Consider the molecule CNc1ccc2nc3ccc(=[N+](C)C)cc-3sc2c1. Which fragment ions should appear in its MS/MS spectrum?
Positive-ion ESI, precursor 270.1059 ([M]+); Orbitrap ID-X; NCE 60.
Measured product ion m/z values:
peakList <- data.frame(mz = c(254.075, 228.072, 255.083, 270.106, 226.056, 227.064, 213.048, 240.059),
  intensity = c(100.0, 37.2, 31.0, 23.4, 21.1, 19.1, 5.5, 4.4),
  ann = c("C14H12N3S+", "C13H12N2S+", "C14H13N3S+", "C15H16N3S+", "C13H10N2S+", "C13H11N2S+", NA, "C13H10N3S+"))
